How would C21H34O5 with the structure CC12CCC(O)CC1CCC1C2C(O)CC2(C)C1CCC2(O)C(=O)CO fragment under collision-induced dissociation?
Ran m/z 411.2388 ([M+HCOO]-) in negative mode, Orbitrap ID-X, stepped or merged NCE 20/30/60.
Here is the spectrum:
peak_mz:
44.998; 83.013; 125.060; 255.233; 301.180; 335.221; 411.237
relative abundance:
100; 6; 7; 8; 21; 45; 23
assignment:
-; C4H3O2-; C7H9O2-; -; C19H25O3-; C20H31O4-; -
